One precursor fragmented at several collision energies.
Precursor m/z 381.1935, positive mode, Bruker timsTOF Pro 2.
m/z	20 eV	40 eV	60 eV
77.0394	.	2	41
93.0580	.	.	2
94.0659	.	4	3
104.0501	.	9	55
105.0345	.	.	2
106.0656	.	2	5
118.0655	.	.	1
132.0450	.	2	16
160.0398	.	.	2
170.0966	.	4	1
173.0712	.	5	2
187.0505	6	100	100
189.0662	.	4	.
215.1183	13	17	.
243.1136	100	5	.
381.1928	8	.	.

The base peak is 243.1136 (C14H15N2O2+) when the collision energy is low and 187.0505 (C10H7N2O2+) when it is high.
{"adduct": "[M+H]+", "formula": "C21H24N4O3", "smiles": "COc1ncccc1N(C)C(=O)c1nn(-c2ccccc2)cc1OCC(C)C", "name": "N-(2-methoxypyridin-3-yl)-N-methyl-4-(2-methylpropoxy)-1-phenyl-1H-pyrazole-3-carboxamide"}
